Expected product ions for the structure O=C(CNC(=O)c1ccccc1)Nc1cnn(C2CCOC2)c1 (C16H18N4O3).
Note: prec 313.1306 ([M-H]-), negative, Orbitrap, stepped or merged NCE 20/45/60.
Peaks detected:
major (> 30 %): 313.1305 [C16H17N4O3-]
moderate (5–30 %): 160.0397 [C9H6NO2-]	120.0449 [C7H6NO-]	116.0502 [C8H6N-]	108.0200 [C4H2N3O-]
minor (≤ 5 %): 134.0605 [C8H8NO-]	81.0327 [C3H3N3-]	41.9981 [CNO-]
